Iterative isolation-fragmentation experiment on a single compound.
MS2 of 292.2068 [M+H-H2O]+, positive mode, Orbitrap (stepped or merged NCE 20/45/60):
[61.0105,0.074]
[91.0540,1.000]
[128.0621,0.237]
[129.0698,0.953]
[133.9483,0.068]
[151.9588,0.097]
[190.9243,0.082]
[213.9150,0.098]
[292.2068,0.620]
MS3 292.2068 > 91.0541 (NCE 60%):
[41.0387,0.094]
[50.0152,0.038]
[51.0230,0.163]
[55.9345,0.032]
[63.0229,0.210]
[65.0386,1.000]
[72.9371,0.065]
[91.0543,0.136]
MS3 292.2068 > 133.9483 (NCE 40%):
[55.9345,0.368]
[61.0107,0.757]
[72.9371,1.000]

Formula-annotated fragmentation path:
C21H26N+ -(C14H19N)-> C7H7+
Determine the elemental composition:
C21H27NO
Compound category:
Benzenoids > Benzene and substituted derivatives > Diphenylmethanes
What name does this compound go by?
Diphenidol
What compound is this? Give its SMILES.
C1CCN(CCCC(O)(c2ccccc2)c2ccccc2)CC1
